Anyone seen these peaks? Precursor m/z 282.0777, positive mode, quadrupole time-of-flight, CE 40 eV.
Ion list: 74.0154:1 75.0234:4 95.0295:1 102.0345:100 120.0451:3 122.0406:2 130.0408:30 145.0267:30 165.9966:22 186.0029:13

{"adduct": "[M+H]+", "neutral_mass": "281.0697", "formula": "C11H14F3NO2S", "rdbe": "4", "groups": "sulfonamide, benzene ring, trifluoromethyl", "smiles": "CC(C)CNS(=O)(=O)c1ccccc1C(F)(F)F"}
